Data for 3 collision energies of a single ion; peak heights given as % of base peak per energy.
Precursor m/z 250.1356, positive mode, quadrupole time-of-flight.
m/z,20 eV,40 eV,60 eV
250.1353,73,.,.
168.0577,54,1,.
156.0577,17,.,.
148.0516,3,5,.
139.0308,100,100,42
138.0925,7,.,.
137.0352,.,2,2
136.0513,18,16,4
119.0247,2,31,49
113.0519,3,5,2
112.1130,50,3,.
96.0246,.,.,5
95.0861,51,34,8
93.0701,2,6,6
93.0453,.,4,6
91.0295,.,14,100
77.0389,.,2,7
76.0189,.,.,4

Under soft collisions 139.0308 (C6H4FN2O+) leads; under hard collisions 91.0295 (C5H3N2+) leads.
The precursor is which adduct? [M+H]+
Which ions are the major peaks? 168.0577 C7H7FN3O+, 156.0577 C6H7FN3O+, 139.0308 C6H4FN2O+, 136.0513 C6H6N3O+, 119.0247 C6H3N2O+, 112.1130 C7H14N+, 95.0861 C7H11+, 91.0295 C5H3N2+
Which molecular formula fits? C13H16FN3O
Identified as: rac-(1R,6R)-N-(2-fluoropyridin-3-yl)-7-azabicyclo[4.2.0]octane-7-carboxamide
Best-matching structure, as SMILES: O=C(Nc1cccnc1F)N1CC2CCCCC21
